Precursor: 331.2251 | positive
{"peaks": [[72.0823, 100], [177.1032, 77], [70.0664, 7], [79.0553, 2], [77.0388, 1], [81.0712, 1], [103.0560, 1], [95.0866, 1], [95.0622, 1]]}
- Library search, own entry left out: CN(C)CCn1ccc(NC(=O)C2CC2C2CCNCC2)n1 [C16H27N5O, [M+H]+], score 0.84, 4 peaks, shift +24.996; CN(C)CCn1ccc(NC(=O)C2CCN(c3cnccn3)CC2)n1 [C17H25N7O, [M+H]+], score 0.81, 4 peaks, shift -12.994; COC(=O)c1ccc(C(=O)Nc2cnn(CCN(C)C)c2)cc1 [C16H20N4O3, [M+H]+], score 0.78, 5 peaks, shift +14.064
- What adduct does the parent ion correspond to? [M+H]+
- Which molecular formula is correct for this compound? C17H26N6O
- Precursor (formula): C17H27N6O+
- Neutral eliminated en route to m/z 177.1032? C7H14N4
- What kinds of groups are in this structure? amide; tertiary amine; pyrazole
- Identify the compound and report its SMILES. CN(C)CCn1ccc(NC(=O)c2cc(C3CCCCC3)n[nH]2)n1
- Which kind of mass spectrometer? Bruker timsTOF Pro 2
- Collision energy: 60 eV
- Collision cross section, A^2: 189.2
